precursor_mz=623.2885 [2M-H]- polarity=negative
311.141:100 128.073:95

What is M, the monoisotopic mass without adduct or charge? 312.1474. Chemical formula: C18H20N2O3. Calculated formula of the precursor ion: C36H39N4O6-. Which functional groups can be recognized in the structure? carboxylic acid; urea; benzene ring; piperidine. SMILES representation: c1ccc2ccc(CNC(=O)N3CCCC(C(=O)O)C3)cc2c1. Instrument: Bruker timsTOF Pro 2. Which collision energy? stepped 20/40/60 eV. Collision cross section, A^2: 242.9.
